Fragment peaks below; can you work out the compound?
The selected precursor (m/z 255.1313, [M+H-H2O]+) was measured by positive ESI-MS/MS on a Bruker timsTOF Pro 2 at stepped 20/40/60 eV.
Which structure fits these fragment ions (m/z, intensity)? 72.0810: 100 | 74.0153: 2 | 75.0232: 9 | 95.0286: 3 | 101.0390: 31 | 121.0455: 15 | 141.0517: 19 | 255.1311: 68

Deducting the [M+H-H2O]+ adduct from the precursor gives 255.1313 + 17.0033 = 272.1346 Da.
Accurate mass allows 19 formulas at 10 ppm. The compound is C13H18F2N2O2 (+3.5 ppm, 5 rings plus double bonds).
Annotated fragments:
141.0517 C8H7F2+, loss of C5H10N2O
101.0390 C8H5+, loss of C5H12F2N2O
75.0232 C6H3+, loss of C7H14F2N2O
72.0810 C4H10N+, loss of C9H7F2NO
Bond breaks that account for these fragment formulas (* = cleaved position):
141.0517 *CCc1cc(F)ccc1F
72.0810 *NCC(*)(C)C
Name: 1-[2-(2,5-difluorophenyl)ethyl]-3-(2-hydroxy-2-methylpropyl)urea; Formula: C13H18F2N2O2; SMILES: CC(C)(O)CNC(=O)NCCc1cc(F)ccc1F
